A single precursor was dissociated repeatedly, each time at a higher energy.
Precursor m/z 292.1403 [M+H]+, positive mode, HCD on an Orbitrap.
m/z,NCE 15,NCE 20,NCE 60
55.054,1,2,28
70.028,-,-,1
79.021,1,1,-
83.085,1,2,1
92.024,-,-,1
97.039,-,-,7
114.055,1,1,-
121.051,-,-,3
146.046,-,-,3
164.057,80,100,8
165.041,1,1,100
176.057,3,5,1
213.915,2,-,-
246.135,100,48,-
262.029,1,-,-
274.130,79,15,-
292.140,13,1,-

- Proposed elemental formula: C13H17N5O3
- Tentative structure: CCC(CC)(CNC(=O)c1nc2ncccn2n1)C(=O)O
